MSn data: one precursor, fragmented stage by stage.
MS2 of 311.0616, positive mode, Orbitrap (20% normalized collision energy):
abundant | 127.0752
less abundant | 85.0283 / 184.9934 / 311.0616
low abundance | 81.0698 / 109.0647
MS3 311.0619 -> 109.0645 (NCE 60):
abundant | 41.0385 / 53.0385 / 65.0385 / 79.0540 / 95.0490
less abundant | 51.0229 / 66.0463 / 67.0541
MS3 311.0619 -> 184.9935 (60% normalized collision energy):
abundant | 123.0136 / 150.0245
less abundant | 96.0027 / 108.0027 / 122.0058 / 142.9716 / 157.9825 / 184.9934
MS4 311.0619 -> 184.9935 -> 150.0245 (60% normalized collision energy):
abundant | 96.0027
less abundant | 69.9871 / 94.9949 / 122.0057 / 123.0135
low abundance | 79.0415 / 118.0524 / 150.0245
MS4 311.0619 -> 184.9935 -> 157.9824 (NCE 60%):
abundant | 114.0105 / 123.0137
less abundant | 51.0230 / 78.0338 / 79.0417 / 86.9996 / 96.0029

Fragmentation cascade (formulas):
C14H16ClN2O2S+ -(C7H7ClN2OS)-> C7H9O+
C14H16ClN2O2S+ -(C7H10O2)-> C7H6ClN2S+ -(Cl)-> C7H6N2S+
C14H16ClN2O2S+ -(C7H10O2)-> C7H6ClN2S+ -(CHN)-> C6H5ClNS+
1. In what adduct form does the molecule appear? [M+H]+
2. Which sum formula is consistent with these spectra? C14H15ClN2O2S
3. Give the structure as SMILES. O=C(CCC1CCCO1)Nc1nc2ccc(Cl)cc2s1
